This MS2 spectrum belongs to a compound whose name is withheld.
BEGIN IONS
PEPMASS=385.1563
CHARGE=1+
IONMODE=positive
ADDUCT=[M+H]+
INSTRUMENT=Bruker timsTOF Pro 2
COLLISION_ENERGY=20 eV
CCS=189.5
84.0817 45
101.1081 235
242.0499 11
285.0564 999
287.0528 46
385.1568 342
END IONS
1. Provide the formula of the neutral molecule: C18H26Cl2N4O
2. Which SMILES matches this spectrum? c1(Cl)cc(Cl)cc(CN2CCC(NC(=O)N3CCCC(N)C3)CC2)c1
